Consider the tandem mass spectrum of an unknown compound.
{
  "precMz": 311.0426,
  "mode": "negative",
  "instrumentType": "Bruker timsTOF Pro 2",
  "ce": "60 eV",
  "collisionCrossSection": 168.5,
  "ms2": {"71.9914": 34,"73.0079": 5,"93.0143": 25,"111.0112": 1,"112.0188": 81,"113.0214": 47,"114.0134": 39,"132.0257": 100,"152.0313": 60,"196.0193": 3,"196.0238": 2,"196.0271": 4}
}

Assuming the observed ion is [M-H]-, M is 311.0426 + 1.0073 = 312.0499 Da.
For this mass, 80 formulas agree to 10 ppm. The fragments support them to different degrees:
C13H14FN2O2PS +0.4 ppm, 100%
C9H11F3N4O3S -1.7 ppm, 100%
C12H10F2N4O2S +2.0 ppm, 100%
C7H11ClF2N8S +4.7 ppm, 99%
Coverage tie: C12H10F2N4O2S and C9H11F3N4O3S. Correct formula C12H10F2N4O2S, mass error +2.0 ppm, RDBE 9.
Explained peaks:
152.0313 C8H4F2N-, loss of C4H5N3O2S
132.0257 C8H3FN-, loss of C4H6FN3O2S
114.0134 C3H4N3S-, loss of C9H5F2NO2
113.0214 C6H3F2-, loss of C6H6N4O2S
93.0143 C6H2F-, loss of C6H7FN4O2S
Portions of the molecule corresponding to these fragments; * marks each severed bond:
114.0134 *Nc1nc(C)ns1
113.0214 *c1cc(F)cc(F)c1
In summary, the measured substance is Cc1nsc(NC(=O)CNC(=O)c2cc(F)cc(F)c2)n1, of composition C12H10F2N4O2S.
